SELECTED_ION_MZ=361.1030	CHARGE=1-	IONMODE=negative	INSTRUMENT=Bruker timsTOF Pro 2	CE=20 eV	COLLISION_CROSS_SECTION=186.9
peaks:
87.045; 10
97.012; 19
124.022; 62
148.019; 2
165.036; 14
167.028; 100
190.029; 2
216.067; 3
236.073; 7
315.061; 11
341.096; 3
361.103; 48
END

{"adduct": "[M-H]-", "formula": "C18H19FN2O3S", "smiles": "CCOC(=O)CC(NC(=O)c1scnc1C1CC1)c1ccc(F)cc1"}
